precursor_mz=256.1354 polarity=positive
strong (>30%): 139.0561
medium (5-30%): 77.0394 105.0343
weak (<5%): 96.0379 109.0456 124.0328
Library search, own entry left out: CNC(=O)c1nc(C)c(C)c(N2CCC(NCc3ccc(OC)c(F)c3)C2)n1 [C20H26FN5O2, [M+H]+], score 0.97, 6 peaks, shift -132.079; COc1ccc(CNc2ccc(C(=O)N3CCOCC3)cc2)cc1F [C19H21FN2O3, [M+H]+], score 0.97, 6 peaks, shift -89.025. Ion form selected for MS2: [M+H]+. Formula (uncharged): C13H18FNO3. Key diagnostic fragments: 109.0456 = fluorobenzyl. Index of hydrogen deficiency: 5. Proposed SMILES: CCN(Cc1ccc(OC)c(F)c1)C(=O)COC. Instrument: Bruker timsTOF Pro 2. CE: 40 eV.
